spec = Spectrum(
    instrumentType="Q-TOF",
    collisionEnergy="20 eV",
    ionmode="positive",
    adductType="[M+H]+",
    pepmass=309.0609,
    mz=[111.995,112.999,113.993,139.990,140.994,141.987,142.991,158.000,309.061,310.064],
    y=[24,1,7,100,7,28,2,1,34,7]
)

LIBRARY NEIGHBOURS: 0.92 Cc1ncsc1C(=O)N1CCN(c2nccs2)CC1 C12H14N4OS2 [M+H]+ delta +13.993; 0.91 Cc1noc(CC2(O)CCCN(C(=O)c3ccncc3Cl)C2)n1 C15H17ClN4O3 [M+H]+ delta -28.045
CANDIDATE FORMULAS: C15H11ClF2N2O (+2.7 ppm), C14H16Cl2F2O (-3.3 ppm), C15H14ClFN2S (-4.6 ppm), C18H10ClFN2 (+6.4 ppm), C9H18F2O5S2 (-8.9 ppm); 74 CHNOPSFCl formulas within 10 ppm
FORMULA: C15H11ClF2N2O
GROUPS: amide, benzene ring, pyridine, aryl fluoride, aryl chloride
SMILES: O=C(c1ccc(Cl)cn1)N1CCCc2c(F)cc(F)cc21
